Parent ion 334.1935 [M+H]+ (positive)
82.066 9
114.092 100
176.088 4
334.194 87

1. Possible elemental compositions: C9H26F2N7O2P (+2.6 ppm), C17H29ClFNO2 (-2.6 ppm), C18H24FN3O2 (+2.9 ppm), C18H27N3OS (-3.8 ppm), C13H22F3N7 (-8.0 ppm); 27 CHNOPSFCl formulas within 10 ppm
2. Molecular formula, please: C18H24FN3O2
3. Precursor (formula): C18H25FN3O2+
4. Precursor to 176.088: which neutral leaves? C7H14N2O2
5. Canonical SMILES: Fc1ccc2c(CCNC(=O)C3CC(OC)CN3C)cn(C)c2c1
6. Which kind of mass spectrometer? Bruker timsTOF Pro 2
7. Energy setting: 20 eV
8. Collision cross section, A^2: 175.8
